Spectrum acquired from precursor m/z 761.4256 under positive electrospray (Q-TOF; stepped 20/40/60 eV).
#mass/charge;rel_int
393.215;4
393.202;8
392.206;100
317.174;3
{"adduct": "[2M+Na]+", "formula": "C20H27N5O2", "smiles": "CC(C)n1cccc1C(=O)N1CCOC(c2ccnc(N3CCCC3)n2)C1"}
